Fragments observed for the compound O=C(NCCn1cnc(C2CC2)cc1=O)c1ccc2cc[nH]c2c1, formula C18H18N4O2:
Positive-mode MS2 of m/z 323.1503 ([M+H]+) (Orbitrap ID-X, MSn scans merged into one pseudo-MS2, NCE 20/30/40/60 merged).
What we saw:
mz	INTENSITY	Annotation
63.0229	16
89.0385	55
90.0337	2
107.0490	2
116.0494	25	C8H6N+
134.0599	27	C8H8NO+
144.0442	86	C9H6NO+
144.0554	26	C8H6N3+
187.0865	100	C11H11N2O+
323.1501	6	C18H19N4O2+
